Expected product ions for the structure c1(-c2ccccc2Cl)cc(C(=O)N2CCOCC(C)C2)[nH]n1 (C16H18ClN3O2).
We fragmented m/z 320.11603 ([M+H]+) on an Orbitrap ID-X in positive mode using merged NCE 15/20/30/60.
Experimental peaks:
98.09640 5 C6H12N+
116.10695 11 C6H14NO+
149.01519 23
150.01042 44
177.02148 2 C9H6ClN2+
205.01652 12 C10H6ClN2O+
223.02691 82
248.05861 3 C12H11ClN3O+
320.11603 100 C16H19ClN3O2+
